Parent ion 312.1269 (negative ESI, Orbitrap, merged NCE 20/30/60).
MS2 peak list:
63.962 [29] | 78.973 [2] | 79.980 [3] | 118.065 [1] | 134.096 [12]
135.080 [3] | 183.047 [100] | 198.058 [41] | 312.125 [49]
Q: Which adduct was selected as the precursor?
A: [M-H]-
Q: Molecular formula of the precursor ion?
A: C15H22NO4S-
Q: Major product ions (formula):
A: 198.058 C9H12NO2S-, 183.047 C9H11O2S-, 79.980 H2NO2S-, 63.962 O2S-
Q: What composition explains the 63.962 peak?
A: O2S-
Q: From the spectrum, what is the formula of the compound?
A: C15H23NO4S
Q: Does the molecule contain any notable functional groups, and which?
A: carboxylic acid, sulfonamide, benzene ring
Q: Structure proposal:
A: CCCCC(NS(=O)(=O)c1ccc(C(C)C)cc1)C(=O)O
